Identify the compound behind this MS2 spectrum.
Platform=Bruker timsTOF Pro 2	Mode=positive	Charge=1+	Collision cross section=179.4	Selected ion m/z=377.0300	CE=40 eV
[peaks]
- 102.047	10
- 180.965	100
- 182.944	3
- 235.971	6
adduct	[M+H]+
neutral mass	376.0223
formula	C17H14BrFN2O2
rdbe	11
smiles	COc1ccc(F)c(NCc2ncc(-c3ccccc3Br)o2)c1
name	N-{[5-(2-bromophenyl)-1,3-oxazol-2-yl]methyl}-2-fluoro-5-methoxyaniline
